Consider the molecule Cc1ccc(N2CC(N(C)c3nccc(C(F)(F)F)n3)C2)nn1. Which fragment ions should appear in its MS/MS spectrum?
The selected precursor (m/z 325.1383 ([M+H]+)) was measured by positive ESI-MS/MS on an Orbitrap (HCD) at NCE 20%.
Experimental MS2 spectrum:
148.087[1.00] (C8H10N3+)
202.058[0.12] (C8H7F3N3+)
216.074[0.05] (C9H9F3N3+)
325.138[0.59] (C14H16F3N6+)
